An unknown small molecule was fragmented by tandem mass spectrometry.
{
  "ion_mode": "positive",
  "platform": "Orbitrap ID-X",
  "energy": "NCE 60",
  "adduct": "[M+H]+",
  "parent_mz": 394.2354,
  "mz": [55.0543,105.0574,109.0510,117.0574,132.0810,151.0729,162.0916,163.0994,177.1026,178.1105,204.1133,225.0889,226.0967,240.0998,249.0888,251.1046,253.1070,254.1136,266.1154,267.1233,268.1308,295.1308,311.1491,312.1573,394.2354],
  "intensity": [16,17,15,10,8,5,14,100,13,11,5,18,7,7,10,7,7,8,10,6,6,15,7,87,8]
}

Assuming [M+H]+, what neutral mass results? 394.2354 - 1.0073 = 393.2281 Da.
5 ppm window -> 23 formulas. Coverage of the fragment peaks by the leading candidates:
C23H30F3NO +0.4 ppm, 87%
C21H27N7O +1.1 ppm, 98%
C13H28F5N7O +1.5 ppm, 60%
The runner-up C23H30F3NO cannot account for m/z 177.1026, which C21H27N7O explains as C10H13N2O+.
Fragment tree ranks C21H27N7O first (+1.1 ppm, RDBE 12).
Explained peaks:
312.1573 C15H18N7O+, loss of C6H10
295.1308 C15H15N6O+, loss of C6H13N
225.0889 C11H9N6+, loss of C10H19NO
178.1105 C10H14N2O+, loss of C11H14N5
177.1026 C10H13N2O+, loss of C11H15N5
163.0994 C10H13NO+, loss of C11H15N6
162.0916 C10H12NO+, loss of C11H16N6
105.0574 C7H7N+, loss of C14H21N6O
55.0543 C4H7+, loss of C17H21N7O
Which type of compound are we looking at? Morpholines
The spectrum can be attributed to Reversine, C21H27N7O, c1nc2nc(Nc3ccc(N4CCOCC4)cc3)nc(NC3CCCCC3)c2[nH]1.
